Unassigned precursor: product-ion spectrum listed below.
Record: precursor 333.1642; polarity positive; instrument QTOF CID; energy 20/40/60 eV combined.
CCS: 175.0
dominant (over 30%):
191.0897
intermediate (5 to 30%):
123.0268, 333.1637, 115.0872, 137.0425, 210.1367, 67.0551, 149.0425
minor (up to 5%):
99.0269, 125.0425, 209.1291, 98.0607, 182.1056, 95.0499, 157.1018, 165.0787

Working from [M+H]+: M = 333.1642 - 1.0073 = 332.1569 Da.
Considering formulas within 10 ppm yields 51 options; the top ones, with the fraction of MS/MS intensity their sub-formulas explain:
C15H25FN2O3S -0.2 ppm, 96%
C18H24N2O2S +3.2 ppm, 97%
C8H22F2N8O2S +4.4 ppm, 81%
C13H25ClN6S +5.8 ppm, 81%
Note: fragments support C18H24N2O2S best. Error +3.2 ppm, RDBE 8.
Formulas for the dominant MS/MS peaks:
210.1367 C11H18N2O2+, loss of C7H7S
191.0897 C12H15S+, loss of C6H10N2O2
137.0425 C8H9S+, loss of C10H16N2O2
123.0268 C7H7S+, loss of C11H18N2O2
115.0872 C5H11N2O+, loss of C13H14OS
Possible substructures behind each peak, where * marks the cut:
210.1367 *C1(C(=O)NC2CCC(=O)NC2)CCCC1
191.0897 *C1(Sc2ccc(C)cc2)CCCC1
123.0268 *Sc1ccc(C)cc1
115.0872 *NC1CCC(=O)NC1
Identified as Cc1ccc(SC2(C(=O)NC3CCC(=O)NC3)CCCC2)cc1 (molecular formula C18H24N2O2S).
